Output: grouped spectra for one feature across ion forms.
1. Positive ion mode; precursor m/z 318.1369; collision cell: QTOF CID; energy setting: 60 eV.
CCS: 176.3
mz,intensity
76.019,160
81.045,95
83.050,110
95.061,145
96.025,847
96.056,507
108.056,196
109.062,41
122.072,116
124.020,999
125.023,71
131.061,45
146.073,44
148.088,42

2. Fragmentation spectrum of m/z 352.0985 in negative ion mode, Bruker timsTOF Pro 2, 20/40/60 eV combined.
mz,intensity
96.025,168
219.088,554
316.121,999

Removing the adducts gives 317.1296 from 318.1369 as [M+H]+, 317.1291 from 352.0985 as [M+Cl]-.
Question: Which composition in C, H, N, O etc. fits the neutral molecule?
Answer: C15H16FN5O2
Question: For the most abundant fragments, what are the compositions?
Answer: from the [M+Cl]- precursor, 316.121 C15H15FN5O2-; 219.088 C10H11N4O2-; 96.025 C5H3FN-
Question: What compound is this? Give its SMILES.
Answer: O=C(NC1CCOCC1Nc1ccncn1)c1ccncc1F
Question: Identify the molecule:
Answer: 3-fluoro-N-[(3S,4S)-3-[(pyrimidin-4-yl)amino]oxan-4-yl]pyridine-4-carboxamide
